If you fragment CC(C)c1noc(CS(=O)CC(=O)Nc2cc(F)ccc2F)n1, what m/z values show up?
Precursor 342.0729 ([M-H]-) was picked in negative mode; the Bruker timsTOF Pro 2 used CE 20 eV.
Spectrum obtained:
strong (>30%): 128.0319 [C6H4F2N-] 169.0439 [C7H9N2OS-] 171.0230 [C6H7N2O2S-]
medium (5-30%): 99.9858 [C3H2NOS-] 170.0421 [C8H6F2NO-]
weak (<5%): 150.0357 [C8H5FNO-] 217.0011 [C8H5F2NO2S-] 292.0904
